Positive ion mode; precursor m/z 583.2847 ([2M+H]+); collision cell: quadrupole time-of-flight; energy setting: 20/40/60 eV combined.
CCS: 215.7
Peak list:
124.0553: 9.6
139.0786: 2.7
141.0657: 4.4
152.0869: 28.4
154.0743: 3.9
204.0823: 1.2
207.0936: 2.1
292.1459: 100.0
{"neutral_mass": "291.1383", "formula": "C15H18FN3O2", "fragments": "292.1459 C15H19FN3O2+, 152.0869 C9H11FN+, 141.0657 C6H9N2O2+, 124.0553 C7H7FN+", "smiles": "CCN(Cc1cc(=O)n(C)c(=O)n1C)c1ccc(F)cc1", "name": "6-{[ethyl(4-fluorophenyl)amino]methyl}-1,3-dimethyl-1,2,3,4-tetrahydropyrimidine-2,4-dione"}
